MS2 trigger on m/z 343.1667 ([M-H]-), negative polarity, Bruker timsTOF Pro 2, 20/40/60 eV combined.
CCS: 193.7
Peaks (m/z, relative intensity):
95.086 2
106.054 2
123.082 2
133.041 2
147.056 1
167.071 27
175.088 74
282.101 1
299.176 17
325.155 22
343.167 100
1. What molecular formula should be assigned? C19H24N2O4
2. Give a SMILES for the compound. c1cc(N2CCCC2=O)ccc1NC(=O)CC1(C(=O)O)CCCCC1
